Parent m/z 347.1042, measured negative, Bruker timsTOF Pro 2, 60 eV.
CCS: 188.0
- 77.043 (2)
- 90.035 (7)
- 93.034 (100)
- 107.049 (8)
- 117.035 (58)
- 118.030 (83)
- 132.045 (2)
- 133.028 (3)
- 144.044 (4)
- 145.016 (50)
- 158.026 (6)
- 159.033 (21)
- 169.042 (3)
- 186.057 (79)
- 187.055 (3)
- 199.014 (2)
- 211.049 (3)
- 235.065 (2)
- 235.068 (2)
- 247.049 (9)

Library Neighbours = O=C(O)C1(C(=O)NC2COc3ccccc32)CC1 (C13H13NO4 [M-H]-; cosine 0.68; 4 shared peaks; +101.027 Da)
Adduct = [M-H]-
Neutral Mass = 348.1110
Formula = C20H16N2O4
Groups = amide, imide, benzene ring
Name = 2-cyclopropyl-N-(2,3-dihydro-1-benzofuran-3-yl)-1,3-dioxo-2,3-dihydro-1H-isoindole-5-carboxamide
Smiles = O=C(NC1COc2ccccc21)c1ccc2c(c1)C(=O)N(C1CC1)C2=O
